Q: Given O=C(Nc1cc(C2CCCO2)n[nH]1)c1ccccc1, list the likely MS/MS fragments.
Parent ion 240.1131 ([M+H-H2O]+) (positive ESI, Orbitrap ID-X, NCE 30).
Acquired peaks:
#m/z  интенсивность  отнесение
91.0539  10
105.0330  32  C7H5O+
137.0703  8  C7H9N2O+
199.1113  13
210.1024  15  C13H12N3+
222.1022  100  C14H12N3+
240.1128  57  C14H14N3O+
